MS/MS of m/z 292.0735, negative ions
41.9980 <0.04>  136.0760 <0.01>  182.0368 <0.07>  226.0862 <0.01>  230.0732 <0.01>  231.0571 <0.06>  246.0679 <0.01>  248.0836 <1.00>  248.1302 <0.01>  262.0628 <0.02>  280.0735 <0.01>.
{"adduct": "[M-H]-", "candidate_formulas": "C13H12FN3O4 (-1.4 ppm), C16H11N3O3 (+2.5 ppm), C15H16ClNO3 (-3.7 ppm), C6H18ClFN5O3P (-4.1 ppm), C8H15N5O5S (+4.7 ppm); 19 CHNOPSFCl formulas within 5 ppm", "formula": "C15H16ClNO3", "smiles": "O=C(CC1C=CCC1)NC(C(=O)O)c1ccc(Cl)cc1", "instrument": "Orbitrap ID-X", "collision_energy": "20% (normalized)"}
